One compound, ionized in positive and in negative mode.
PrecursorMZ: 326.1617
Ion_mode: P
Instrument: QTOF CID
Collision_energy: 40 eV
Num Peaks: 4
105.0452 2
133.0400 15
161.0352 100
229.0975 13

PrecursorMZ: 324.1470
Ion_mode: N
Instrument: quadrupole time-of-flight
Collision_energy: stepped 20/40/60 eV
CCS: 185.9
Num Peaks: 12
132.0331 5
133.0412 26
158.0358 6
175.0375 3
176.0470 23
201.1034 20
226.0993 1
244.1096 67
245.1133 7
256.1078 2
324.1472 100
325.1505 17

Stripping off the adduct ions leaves 325.1544 from 326.1617 as [M+H]+, 325.1543 from 324.1470 as [M-H]-.
1. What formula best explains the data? C17H19N5O2
2. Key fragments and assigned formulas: from the [M+H]+ precursor, 229.0975 C13H13N2O2+, 161.0352 C8H5N2O2+, 133.0400 C7H5N2O+
3. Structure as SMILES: O=C(NCc1cc[nH]n1)c1ccc2c(c1)[nH]c(=O)n2C1CCCC1
